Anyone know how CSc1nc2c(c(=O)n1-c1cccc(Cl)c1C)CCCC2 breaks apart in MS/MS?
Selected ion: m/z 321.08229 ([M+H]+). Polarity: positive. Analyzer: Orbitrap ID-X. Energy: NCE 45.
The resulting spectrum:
Mass	321.08203	273.07877	245.08427	238.11015	198.01370	152.02603	151.01823	150.01036	122.05982	117.05714	67.05411
abundance	500	999	33	50	810	60	41	152	34	48	55
